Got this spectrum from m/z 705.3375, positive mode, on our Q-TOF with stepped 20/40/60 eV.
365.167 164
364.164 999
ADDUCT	[2M+Na]+
NEUTRAL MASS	341.1739
FORMULA	C19H23N3O3
PRECURSOR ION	C38H46N6NaO6+
